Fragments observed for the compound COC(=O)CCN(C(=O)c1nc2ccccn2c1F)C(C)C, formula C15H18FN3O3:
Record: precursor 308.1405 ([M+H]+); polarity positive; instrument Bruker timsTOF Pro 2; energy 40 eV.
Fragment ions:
# Mid
192.058, 180.057, 162.047, 135.036
# High
163.031
